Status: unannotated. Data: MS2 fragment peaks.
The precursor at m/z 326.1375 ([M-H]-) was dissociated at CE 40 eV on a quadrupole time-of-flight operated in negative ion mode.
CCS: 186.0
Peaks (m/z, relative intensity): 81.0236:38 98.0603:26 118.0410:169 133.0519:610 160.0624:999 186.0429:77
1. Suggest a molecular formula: C15H17N7O2
2. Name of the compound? 1-[1-(3,5-dimethyl-1,2-oxazol-4-yl)ethyl]-3-[1-(pyrimidin-2-yl)-1H-pyrazol-4-yl]urea
3. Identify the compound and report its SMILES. Cc1noc(C)c1C(C)NC(=O)Nc1cnn(-c2ncccn2)c1
